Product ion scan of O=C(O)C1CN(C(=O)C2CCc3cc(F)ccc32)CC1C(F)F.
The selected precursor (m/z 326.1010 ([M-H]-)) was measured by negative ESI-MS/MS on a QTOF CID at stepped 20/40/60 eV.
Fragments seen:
326.1008;0.74, 306.0942;0.09, 286.0882;0.10, 282.1111;0.05, 262.1051;0.67, 242.0988;0.13, 190.0671;0.07, 164.0530;0.41, 160.0569;1.00, 158.0411;0.04, 144.0466;0.09, 133.0456;0.25, 124.0398;0.03, 113.0387;0.03, 107.0369;0.10
